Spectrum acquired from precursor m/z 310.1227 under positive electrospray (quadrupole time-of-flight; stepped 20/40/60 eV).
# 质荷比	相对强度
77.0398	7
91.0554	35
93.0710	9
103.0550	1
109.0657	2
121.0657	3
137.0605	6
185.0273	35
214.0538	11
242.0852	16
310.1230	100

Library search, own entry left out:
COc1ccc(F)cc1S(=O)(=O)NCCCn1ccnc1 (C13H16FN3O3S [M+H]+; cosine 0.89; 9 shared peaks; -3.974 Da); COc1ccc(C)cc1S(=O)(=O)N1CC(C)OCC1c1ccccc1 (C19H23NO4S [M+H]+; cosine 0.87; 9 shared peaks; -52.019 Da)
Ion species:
[M+H]+
Candidate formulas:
C14H17ClFN5 (-0.7 ppm), C14H19N3O3S (+2.3 ppm), C8H20N7O2PS (+5.6 ppm), C11H23N3O3S2 (-8.6 ppm), C9H17F2N7OS (-9.4 ppm); 36 CHNOPSFCl formulas within 10 ppm
Formula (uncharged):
C14H19N3O3S
What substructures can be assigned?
methoxy, sulfonamide, benzene ring, imidazole
Write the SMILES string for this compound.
COc1ccc(C)cc1S(=O)(=O)NCCCn1ccnc1
